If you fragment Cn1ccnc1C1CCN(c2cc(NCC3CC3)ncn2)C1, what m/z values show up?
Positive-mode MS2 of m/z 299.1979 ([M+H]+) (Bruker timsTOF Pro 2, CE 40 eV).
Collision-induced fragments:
109.077 : 111
120.069 : 154
123.067 : 131
123.092 : 530
135.093 : 999
177.114 : 231
245.151 : 114
299.199 : 152
